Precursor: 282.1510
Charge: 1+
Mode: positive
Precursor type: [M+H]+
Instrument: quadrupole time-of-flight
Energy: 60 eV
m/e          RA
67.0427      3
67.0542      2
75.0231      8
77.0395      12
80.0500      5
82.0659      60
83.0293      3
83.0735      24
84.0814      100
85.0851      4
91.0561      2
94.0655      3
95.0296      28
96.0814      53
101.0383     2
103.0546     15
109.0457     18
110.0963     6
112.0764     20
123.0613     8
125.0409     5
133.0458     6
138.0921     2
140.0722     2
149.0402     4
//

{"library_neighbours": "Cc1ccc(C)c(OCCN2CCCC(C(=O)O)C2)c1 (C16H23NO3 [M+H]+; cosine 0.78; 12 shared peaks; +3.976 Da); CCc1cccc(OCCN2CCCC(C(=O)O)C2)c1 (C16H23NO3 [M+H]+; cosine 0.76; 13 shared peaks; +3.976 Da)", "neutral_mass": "281.1427", "formula": "C15H20FNO3", "smiles": "COC(C)C(=O)N1CCCC1COc1ccc(F)cc1"}
